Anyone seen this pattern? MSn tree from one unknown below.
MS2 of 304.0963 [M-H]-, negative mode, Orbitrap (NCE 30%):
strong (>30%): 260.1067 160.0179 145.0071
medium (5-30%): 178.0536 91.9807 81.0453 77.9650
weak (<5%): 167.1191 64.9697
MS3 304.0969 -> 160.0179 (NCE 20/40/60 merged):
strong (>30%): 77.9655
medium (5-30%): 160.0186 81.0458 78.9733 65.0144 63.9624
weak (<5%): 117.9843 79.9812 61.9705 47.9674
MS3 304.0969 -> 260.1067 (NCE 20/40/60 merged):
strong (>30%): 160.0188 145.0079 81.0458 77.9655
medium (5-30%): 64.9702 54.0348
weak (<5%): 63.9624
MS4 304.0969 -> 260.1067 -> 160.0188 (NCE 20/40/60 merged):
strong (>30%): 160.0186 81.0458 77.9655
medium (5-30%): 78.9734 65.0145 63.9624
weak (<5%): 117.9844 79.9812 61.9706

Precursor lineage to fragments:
C11H18N3O5S- -(C7H12O3)-> C4H6N3O2S-
C11H18N3O5S- -(CO2)-> C10H18N3O3S- -(C6H12O)-> C4H6N3O2S-
1. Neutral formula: C11H19N3O5S
2. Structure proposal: CC(C)C(C)(O)CNS(=O)(=O)c1cnn(CC(=O)O)c1
